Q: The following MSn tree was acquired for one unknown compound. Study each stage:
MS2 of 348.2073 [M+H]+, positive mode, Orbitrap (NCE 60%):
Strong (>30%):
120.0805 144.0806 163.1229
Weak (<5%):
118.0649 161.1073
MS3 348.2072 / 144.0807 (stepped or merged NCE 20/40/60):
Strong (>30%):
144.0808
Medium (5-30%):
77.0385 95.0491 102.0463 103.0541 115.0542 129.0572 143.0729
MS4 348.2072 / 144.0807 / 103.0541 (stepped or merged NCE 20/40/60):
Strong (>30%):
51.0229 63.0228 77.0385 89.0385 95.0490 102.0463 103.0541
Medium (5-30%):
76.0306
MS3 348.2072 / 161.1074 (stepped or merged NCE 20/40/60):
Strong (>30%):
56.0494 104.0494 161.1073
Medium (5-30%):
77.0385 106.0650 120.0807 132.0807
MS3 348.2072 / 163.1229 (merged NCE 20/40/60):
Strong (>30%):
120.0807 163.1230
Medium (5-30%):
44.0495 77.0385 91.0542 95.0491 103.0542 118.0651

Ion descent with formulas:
C22H26N3O+, minus C12H16N2O gives C10H10N+, minus C2H3N gives C8H7+
C22H26N3O+, minus C12H13NO gives C10H13N2+
C22H26N3O+, minus C12H11NO gives C10H15N2+
{"formula": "C22H25N3O", "name": "3-(1-METHYL-1H-INDOL-5-YL)-1-(4-PHENYLPIPERAZIN-1-YL)PROPAN-1-ONE", "smiles": "Cn1ccc2cc(CCC(=O)N3CCN(c4ccccc4)CC3)ccc21"}
